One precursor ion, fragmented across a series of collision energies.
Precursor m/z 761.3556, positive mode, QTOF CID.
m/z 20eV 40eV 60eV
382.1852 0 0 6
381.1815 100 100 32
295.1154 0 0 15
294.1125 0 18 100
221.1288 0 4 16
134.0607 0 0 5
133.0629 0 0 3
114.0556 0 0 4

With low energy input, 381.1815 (C22H25N2O4+) is the prominent product ion; with high energy input, 294.1125 (C18H16NO3+) is.
adduct	[2M+H]+
fragments	381.1815 C22H25N2O4+; 294.1125 C18H16NO3+; 221.1288 C12H17N2O2+
formula	C22H24N2O4
smiles	Cc1c(NC(=O)C2COc3ccccc3C2)cccc1C(=O)N1CCOCC1
